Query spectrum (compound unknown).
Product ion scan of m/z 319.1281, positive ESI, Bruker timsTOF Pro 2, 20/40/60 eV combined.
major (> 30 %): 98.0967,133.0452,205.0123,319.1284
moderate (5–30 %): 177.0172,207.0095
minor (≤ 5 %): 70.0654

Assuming [M+H]+, subtracting the adduct gives 319.1281 - 1.0073 = 318.1208 Da for the neutral.
Neutral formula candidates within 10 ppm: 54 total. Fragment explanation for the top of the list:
C11H19ClN6O3 +0.3 ppm, 97%
C10H19N6O4P +0.9 ppm, 97%
C17H19FN2OS +1.9 ppm, 97%
C12H14N8O3 +6.1 ppm, 97%
C17H19FN2OS and C12H14N8O3 explain the fragments about equally well. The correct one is C17H19FN2OS (+1.9 ppm, RDBE 9).
Interpretation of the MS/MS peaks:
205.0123 C11H6FOS+, loss of C6H14N2
177.0172 C10H6FS+, loss of C7H14N2O
98.0967 C6H12N+, loss of C11H8FNOS
70.0654 C4H8N+, loss of C13H12FNOS
Fragment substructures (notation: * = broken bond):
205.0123 *C(=O)c1ccc(-c2ccc(F)cc2)s1
177.0172 *c1ccc(-c2ccc(F)cc2)s1
98.0967 *C1CCN(C)CC1
The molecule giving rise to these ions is O=C(NC1CCN(C)CC1)c1ccc(-c2ccc(F)cc2)s1 (C17H19FN2OS).
